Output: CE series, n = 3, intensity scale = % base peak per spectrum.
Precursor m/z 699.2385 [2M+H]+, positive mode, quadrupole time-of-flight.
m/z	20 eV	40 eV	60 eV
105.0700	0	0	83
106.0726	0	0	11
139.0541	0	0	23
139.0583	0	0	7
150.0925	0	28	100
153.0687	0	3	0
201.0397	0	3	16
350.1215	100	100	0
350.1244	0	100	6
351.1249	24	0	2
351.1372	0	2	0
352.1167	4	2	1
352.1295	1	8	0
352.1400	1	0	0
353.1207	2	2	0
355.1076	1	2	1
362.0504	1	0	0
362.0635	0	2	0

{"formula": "C18H20FNO3S", "smiles": "Cc1cccc(CC(=O)NC(C)c2ccc(S(C)(=O)=O)c(F)c2)c1"}
